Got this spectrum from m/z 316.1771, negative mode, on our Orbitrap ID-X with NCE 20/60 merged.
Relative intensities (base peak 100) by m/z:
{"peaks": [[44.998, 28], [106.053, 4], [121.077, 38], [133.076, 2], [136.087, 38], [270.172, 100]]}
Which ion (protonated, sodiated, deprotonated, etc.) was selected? [M+HCOO]-
Formulas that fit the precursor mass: C14H25NO4 (+2.0 ppm), C15H21N5 (-2.9 ppm)
Best-fit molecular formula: C15H21N5
Product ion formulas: 270.172 C15H20N5-, 136.087 C7H10N3-, 121.077 C7H9N2-, 106.053 C6H6N2-
Annotated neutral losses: CH2O2 (formic acid from the adduct) to 270.172
Structure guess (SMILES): CCc1cc(N2CCC(c3ncc[nH]3)CC2)nc(C)n1
